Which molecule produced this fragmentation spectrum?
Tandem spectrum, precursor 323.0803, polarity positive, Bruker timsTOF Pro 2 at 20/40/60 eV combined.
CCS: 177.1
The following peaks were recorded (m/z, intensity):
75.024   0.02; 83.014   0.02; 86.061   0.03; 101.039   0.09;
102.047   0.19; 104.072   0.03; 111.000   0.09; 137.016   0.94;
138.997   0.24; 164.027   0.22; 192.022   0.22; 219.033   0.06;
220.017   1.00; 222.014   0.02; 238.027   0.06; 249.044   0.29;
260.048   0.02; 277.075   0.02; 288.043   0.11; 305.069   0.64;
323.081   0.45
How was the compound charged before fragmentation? [M+H]+
What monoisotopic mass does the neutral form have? 322.0720
What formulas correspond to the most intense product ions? 305.069 C15H14ClN2O3+, 249.044 C12H10ClN2O2+, 220.017 C11H7ClNO2+
Which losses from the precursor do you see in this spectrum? H2O (water) to 305.069; C3H6O2 (C3H6O2 (methyl acetate or propionic acid)) to 249.044
Molecular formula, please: C15H15ClN2O4
Can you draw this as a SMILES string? CC(CNC(=O)Cc1coc(-c2ccc(Cl)cc2)n1)C(=O)O
Molecule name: 3-{2-[2-(4-chlorophenyl)-1,3-oxazol-4-yl]acetamido}-2-methylpropanoic acid
